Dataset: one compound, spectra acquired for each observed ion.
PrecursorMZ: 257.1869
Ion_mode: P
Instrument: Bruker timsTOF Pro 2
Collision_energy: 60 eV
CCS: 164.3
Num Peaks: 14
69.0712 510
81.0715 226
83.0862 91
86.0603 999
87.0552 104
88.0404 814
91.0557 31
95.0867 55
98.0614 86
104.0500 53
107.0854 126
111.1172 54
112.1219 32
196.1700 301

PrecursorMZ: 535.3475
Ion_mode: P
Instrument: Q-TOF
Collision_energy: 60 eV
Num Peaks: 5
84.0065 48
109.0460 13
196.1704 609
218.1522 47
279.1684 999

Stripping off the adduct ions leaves 256.1796 from 257.1869 as [M+H]+; 256.1791 from 535.3475 as [2M+Na]+.
1. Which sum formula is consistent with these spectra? C13H24N2O3
2. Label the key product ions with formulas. from the [M+H]+ precursor, 196.1700 C12H22NO+, 88.0404 C3H6NO2+, 86.0603 C4H8NO+, 81.0715 C6H9+, 69.0712 C5H9+
3. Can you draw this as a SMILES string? CC1(C)CCC(CC(=O)NCCOC(N)=O)CC1
